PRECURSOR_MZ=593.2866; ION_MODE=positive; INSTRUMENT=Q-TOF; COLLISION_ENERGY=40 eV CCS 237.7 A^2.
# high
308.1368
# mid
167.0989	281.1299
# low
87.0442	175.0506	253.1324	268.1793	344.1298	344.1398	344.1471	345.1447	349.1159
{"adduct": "[2M+Na]+", "neutral_mass": "285.1477", "formula": "C16H19N3O2", "fragments": "308.1368 C16H19N3NaO2+", "rdbe": "9", "smiles": "COc1ccc(CC2CCN(C(=O)c3cc[nH]n3)C2)cc1"}
